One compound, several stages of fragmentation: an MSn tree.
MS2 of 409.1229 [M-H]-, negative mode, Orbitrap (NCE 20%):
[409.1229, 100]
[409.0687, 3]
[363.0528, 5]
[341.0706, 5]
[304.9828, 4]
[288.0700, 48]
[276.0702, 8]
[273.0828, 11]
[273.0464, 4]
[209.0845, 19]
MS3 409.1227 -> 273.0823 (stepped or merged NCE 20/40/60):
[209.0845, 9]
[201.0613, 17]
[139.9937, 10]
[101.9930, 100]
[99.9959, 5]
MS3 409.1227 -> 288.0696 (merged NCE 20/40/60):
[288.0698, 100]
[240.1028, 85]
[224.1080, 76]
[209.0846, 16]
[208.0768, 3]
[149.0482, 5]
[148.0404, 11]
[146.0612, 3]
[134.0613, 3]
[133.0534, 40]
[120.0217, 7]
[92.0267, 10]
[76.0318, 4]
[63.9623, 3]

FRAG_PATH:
C22H21N2O4S- -(C7H7NO)-> C15H14NO3S-
FORMULA: C22H22N2O4S
SMILES: COc1ccccc1N(C)S(=O)(=O)c1ccc(C(=O)NCc2ccccc2)cc1
